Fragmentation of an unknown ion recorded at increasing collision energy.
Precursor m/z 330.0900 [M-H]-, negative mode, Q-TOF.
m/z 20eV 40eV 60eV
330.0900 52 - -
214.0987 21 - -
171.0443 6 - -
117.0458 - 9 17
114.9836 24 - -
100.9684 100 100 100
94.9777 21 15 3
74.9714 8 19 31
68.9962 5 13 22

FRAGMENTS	214.0987 C12H12N3O-; 117.0458 C7H5N2-; 114.9836 C2H2F3S-; 100.9684 CF3S-; 94.9777 C2HF2S-; 74.9714 C2FS-; 68.9962 CF3-
FORMULA	C14H16F3N3OS
SMILES	CC(C)n1c(CNC(=O)CSC(F)(F)F)nc2ccccc21
